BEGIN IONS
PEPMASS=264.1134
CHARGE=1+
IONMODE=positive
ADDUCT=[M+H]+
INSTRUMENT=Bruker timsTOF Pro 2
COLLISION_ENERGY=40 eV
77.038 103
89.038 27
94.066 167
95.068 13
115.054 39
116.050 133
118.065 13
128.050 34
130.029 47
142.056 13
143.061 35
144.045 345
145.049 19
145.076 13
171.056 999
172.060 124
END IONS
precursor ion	C16H14N3O+
fragments	171.056 C10H7N2O+, 143.061 C9H7N2+, 128.050 C9H6N+, 94.066 C6H8N+, 77.038 C6H5+
diagnostic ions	77.038 = phenyl
formula	C16H13N3O
name	N,3-diphenyl-1H-pyrazole-4-carboxamide
smiles	O=C(Nc1ccccc1)c1c[nH]nc1-c1ccccc1
